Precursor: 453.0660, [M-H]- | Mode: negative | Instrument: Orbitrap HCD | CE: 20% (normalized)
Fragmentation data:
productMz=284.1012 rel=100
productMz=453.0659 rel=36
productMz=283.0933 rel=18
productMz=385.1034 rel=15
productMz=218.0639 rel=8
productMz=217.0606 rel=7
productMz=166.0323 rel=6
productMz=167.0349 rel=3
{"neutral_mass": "454.0753", "precursor_ion": "C20H18BrN6O2-", "fragments": "284.1012 C13H12N6O2-; 283.0933 C13H11N6O2-", "formula": "C20H19BrN6O2", "rdbe": "14", "class": "Imidazopyrimidines / Purines and purine derivatives", "groups": "benzene ring, pyridine, imidazole, pyrimidine, aryl bromide", "smiles": "Cn1c(=O)c2c(nc(NCc3cccnc3)n2Cc2cccc(Br)c2)n(C)c1=O"}
